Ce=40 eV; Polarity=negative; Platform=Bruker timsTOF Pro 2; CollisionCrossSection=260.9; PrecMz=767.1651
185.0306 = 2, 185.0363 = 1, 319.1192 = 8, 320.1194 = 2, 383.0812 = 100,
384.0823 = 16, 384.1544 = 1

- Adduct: [2M-H]-
- Mass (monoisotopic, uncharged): 384.0868
- Which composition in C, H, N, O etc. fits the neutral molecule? C16H15F3N4O2S
- Top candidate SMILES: N#Cc1ccc(S(=O)(=O)NCC2CCn3ccnc3C2)cc1C(F)(F)F
